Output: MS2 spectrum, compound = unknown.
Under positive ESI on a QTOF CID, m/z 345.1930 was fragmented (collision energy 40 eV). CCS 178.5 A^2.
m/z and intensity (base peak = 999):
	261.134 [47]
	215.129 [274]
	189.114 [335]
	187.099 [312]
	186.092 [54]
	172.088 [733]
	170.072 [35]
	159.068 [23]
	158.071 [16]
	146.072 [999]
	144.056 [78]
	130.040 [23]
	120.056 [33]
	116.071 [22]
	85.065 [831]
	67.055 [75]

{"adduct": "[M+H]+", "neutral_mass": "344.1848", "precursor_ion": "C18H25N4O3+", "fragments": "189.114 C10H13N4+; 187.099 C10H11N4+; 172.088 C10H10N3+; 146.072 C8H8N3+; 85.065 C5H9O+", "formula": "C18H24N4O3", "rdbe": "9", "groups": "amide; aniline nitrogen; nitrile; pyridine; piperazine", "smiles": "CC(OCC1CCCO1)C(=O)N1CCN(c2cc(C#N)ccn2)CC1", "name": "2-(4-{2-[(oxolan-2-yl)methoxy]propanoyl}piperazin-1-yl)pyridine-4-carbonitrile"}
